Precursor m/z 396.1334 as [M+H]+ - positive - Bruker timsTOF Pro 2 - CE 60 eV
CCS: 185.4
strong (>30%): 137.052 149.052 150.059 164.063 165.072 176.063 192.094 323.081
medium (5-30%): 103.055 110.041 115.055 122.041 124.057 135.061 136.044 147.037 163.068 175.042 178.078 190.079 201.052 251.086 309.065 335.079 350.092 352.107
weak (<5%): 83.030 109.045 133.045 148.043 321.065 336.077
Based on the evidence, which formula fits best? C19H17F4N3O2
SMILES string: c1c(OC(F)(F)F)cccc1C1CN(c2nc3ccc(F)cc3n2C)CCO1
